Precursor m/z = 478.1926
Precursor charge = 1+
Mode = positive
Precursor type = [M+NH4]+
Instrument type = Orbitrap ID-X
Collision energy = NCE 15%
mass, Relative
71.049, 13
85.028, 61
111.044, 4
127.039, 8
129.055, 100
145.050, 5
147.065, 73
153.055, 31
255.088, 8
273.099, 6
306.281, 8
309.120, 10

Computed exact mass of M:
460.1581
Key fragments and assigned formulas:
153.055 C8H9O3+; 147.065 C6H11O4+; 129.055 C6H9O3+; 85.028 C4H5O2+; 71.049 C4H7O+
Peak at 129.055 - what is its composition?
C6H9O3+
So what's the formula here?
C20H28O12
Double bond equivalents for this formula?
7
Name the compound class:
Carbohydrates and carbohydrate conjugates
Can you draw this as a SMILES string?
COC(=O)c1ccccc1OC1OC(CO)C(O)C(O)C1OC1OC(C)C(O)C(O)C1O
